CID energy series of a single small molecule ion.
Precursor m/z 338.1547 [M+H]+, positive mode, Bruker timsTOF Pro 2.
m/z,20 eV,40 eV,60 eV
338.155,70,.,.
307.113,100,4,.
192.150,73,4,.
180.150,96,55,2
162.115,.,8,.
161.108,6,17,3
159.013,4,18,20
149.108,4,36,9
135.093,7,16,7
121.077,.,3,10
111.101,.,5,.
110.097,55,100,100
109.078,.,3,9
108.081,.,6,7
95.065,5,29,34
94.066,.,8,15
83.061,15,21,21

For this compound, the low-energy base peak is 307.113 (C15H17ClFN4+) and the high-energy base peak is 110.097 (C7H12N+).
Annotated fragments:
307.113 C15H17ClFN4+; 192.150 C11H18N3+; 180.150 C10H18N3+; 159.013 C6H5ClFN2+; 149.108 C9H13N2+; 110.097 C7H12N+; 94.066 C6H8N+; 83.061 C4H7N2+
Predicted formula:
C16H21ClFN5
Which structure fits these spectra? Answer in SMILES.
CN1CCCC(CNc2ncc(Cl)cc2F)C1c1cncn1C
Compound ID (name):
5-chloro-3-fluoro-N-{[(2R,3S)-1-methyl-2-(1-methyl-1H-imidazol-5-yl)piperidin-3-yl]methyl}pyridin-2-amine
